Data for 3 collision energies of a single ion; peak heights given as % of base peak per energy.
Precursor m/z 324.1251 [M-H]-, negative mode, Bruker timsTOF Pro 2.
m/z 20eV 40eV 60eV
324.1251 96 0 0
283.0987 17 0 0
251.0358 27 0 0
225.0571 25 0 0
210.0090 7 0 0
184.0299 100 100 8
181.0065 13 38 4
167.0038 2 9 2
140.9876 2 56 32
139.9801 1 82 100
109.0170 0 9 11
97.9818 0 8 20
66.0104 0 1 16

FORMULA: C12H19N7O2S
SMILES: c1(C)nn2c(SCCNC(=O)NC(C)(C)C)nnc2nc1O
